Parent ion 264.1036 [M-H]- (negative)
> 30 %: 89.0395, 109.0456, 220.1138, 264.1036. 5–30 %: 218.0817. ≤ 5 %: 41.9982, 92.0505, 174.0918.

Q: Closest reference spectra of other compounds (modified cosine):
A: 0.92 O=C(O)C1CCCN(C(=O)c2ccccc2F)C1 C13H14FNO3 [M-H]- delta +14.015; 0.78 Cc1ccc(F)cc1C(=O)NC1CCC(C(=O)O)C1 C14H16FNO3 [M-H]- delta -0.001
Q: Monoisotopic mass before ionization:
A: 265.1114
Q: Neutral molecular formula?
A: C14H16FNO3
Q: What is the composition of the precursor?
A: C14H15FNO3-
Q: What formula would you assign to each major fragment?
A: 220.1138 C13H15FNO-; 218.0817 C12H12NO3-; 174.0918 C11H12NO-; 109.0456 C7H6F-; 89.0395 C7H5-
Q: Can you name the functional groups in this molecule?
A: carboxylic acid; amide; benzene ring; pyrrolidine; aryl fluoride
Q: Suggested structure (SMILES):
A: c1cc(C)cc(F)c1C(=O)N1CCC(C)(C(=O)O)C1
Q: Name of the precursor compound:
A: 1-(2-fluoro-4-methylbenzoyl)-3-methylpyrrolidine-3-carboxylic acid
Q: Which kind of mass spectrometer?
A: Orbitrap ID-X
Q: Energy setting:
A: NCE 20/30/60 merged
